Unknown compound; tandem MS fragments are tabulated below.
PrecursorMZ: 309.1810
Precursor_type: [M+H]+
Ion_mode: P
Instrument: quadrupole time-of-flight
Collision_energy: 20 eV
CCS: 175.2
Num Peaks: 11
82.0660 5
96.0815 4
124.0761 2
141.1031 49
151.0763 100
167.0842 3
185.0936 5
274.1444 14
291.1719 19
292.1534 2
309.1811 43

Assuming [M+H]+, subtracting the adduct gives 309.1810 - 1.0073 = 308.1737 Da for the neutral.
Mass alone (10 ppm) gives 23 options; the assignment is C16H24N2O4, error +0.4 ppm, RDBE 6.
Product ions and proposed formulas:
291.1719 C16H23N2O3+, loss of water (H2O)
274.1444 C16H20NO3+, loss of H5NO
185.0936 C8H13N2O3+, loss of C8H12O
151.0763 C9H11O2+, loss of C7H14N2O2
141.1031 C7H13N2O+, loss of C9H12O3
96.0815 C6H10N+, loss of C10H15NO4
82.0660 C5H8N+, loss of C11H17NO4
Explained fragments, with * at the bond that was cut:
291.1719 *C1(CC(N)=O)CCCN(C(=O)c2cc(C(C)C)oc2C)C1
274.1444 *C(=O)CC1(*)CCCN(C(=O)c2cc(C(C)C)oc2C)C1
185.0936 *C(=O)N1CCCC(O)(CC(N)=O)C1
151.0763 *C(=O)c1cc(C(C)C)oc1C
ID: Cc1oc(C(C)C)cc1C(=O)N1CCCC(O)(CC(N)=O)C1  FORMULA: C16H24N2O4
